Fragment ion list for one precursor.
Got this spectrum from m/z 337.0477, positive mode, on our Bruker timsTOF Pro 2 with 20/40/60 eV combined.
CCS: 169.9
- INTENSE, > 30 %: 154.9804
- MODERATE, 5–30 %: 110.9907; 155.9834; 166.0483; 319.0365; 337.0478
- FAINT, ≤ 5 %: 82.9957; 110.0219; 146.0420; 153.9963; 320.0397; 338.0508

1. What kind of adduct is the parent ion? [M+H]+
2. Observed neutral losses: H2O (water) to 319.0365
3. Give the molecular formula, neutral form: C12H11F3N2O4S
4. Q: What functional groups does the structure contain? carboxylic acid; amide; lactam; thiophene; trifluoromethyl
5. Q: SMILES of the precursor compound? O=C(O)c1ccc(C(=O)NC2CCN(CC(F)(F)F)C2=O)s1
